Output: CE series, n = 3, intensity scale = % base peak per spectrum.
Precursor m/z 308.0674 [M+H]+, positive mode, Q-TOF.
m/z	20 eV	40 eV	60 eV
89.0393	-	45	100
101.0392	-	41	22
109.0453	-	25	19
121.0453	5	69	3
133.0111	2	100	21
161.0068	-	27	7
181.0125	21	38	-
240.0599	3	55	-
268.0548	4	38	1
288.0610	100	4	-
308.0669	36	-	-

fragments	288.0610 C14H11FN3OS+, 268.0548 C14H10N3OS+, 161.0068 C9H5OS+, 109.0453 C7H6F+
formula	C14H11F2N3OS
smiles	Cn1cc(-c2nc(-c3ccccc3OC(F)F)cs2)cn1
